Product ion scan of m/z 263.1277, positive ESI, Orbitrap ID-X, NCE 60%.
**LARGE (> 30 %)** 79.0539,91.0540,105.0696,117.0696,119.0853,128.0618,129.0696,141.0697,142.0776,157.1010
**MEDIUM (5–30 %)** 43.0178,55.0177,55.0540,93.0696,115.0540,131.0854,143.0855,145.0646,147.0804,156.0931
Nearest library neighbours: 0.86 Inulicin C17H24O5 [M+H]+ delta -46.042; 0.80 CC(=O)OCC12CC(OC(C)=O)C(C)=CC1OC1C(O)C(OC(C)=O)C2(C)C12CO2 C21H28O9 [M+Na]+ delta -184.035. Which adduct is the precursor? [M+H]+. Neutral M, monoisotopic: 262.1205. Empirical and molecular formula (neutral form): C15H18O4. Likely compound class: Prenol lipids / Terpene lactones. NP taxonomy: Terpenoids / Sesquiterpenoids / Guaiane sesquiterpenoids. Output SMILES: C=C1C(=O)OC2C1CCC(C)=C1CCC(=O)OC12C. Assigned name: Psilostachyin B.
